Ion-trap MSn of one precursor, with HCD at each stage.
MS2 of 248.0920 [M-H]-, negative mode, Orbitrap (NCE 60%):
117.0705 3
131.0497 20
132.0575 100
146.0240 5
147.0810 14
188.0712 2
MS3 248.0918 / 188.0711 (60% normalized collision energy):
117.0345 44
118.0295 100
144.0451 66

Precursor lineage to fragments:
C13H14NO4-, minus C2H4O2 gives C11H10NO2-
Formula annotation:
C13H15NO4
Annotated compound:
2-(3-methoxyphenyl)-1-methyl-5-oxopyrrolidine-3-carboxylic acid
Structural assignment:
COc1cccc(C2C(C(=O)O)CC(=O)N2C)c1
